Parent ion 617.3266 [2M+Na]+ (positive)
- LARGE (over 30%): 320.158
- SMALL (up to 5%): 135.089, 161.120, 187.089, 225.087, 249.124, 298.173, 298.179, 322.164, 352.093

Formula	C14H23N3O4
Rdbe	5
Smiles	CNC(=O)CC1(O)CCCN(C(=O)C2CN(C(C)=O)C2)C1
Instrument	Bruker timsTOF Pro 2
Collision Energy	20/40/60 eV combined
Ccs	225.7
